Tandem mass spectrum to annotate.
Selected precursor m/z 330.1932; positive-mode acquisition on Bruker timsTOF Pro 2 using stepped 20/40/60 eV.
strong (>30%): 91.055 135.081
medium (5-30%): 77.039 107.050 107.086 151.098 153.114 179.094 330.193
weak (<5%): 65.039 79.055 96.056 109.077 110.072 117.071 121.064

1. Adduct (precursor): [M+H]+
2. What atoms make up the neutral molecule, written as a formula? C17H23N5O2
3. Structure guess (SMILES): CCOc1ccccc1CNC(=O)N1CCC(c2nnc[nH]2)CC1
